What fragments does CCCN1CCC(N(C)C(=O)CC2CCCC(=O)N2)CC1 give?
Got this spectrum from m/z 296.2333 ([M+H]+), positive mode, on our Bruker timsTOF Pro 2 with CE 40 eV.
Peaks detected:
70.0653 3 [C4H8N+]
72.0811 3 [C4H10N+]
84.0810 11 [C5H10N+]
98.0604 9 [C5H8NO+]
98.0966 6 [C6H12N+]
124.1122 2 [C8H14N+]
126.1281 100 [C8H16N+]
140.1072 3 [C8H14NO+]
Collision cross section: 166.5
